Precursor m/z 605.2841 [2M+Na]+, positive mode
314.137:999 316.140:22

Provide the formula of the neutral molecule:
C16H21NO4
Which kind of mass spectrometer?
Bruker timsTOF Pro 2
Which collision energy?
stepped 20/40/60 eV
Collision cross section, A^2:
227.9
